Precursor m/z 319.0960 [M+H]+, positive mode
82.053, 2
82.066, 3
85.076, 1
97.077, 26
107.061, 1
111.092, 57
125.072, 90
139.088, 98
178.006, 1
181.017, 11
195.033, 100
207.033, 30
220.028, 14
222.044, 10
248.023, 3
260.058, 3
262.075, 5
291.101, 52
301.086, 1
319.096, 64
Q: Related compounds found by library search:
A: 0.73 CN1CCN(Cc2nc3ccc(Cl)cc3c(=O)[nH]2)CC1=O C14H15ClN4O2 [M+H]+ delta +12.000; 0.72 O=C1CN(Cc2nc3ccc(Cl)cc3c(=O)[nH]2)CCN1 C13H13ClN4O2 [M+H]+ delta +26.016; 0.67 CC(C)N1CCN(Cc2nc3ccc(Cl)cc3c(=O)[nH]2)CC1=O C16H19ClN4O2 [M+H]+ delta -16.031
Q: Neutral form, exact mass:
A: 318.0884
Q: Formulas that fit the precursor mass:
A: C10H12F2N6O4 (-0.3 ppm), C15H15ClN4O2 (+1.2 ppm), C9H16F2N2O8 (+3.9 ppm), C12H21ClF2O3S (+6.0 ppm); 76 CHNOPSFCl formulas within 10 ppm
Q: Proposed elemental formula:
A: C15H15ClN4O2
Q: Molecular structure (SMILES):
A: O=C1CN(Cc2nc3ccc(Cl)cc3c(=O)[nH]2)CC2(CC2)N1
Q: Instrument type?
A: Bruker timsTOF Pro 2
Q: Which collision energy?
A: 20 eV
Q: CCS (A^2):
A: 174.5
